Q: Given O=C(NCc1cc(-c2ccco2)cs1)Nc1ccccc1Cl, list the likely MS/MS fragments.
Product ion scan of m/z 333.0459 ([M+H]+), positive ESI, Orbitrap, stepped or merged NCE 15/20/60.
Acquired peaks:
mz 91.054 intensity 13
mz 119.049 intensity 5
mz 134.018 intensity 3 C8H6S+
mz 135.026 intensity 16 C8H7S+
mz 163.021 intensity 100 C9H7OS+
mz 183.032 intensity 11 C8H8ClN2O+
mz 333.046 intensity 2 C16H14ClN2O2S+
